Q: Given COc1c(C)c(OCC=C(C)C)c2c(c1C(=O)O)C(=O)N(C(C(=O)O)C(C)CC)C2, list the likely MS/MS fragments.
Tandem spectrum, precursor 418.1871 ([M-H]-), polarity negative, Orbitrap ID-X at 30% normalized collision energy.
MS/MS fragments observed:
LARGE: 204.0656 [C11H10NO3-], 232.0966, 246.1122 [C14H16NO3-], 262.1431 [C15H20NO3-], 276.0860 [C14H14NO5-] | MEDIUM: 190.0501 [C10H8NO3-], 218.0812, 234.0396 [C11H8NO5-], 261.1355, 262.0712 [C13H12NO5-], 290.1017 [C15H16NO5-], 305.1252 [C16H19NO5-], 306.1327 [C16H20NO5-] | SMALL: 189.0426 [C10H7NO3-], 232.1355, 260.1273 [C15H18NO3-], 288.1225 [C16H18NO4-]
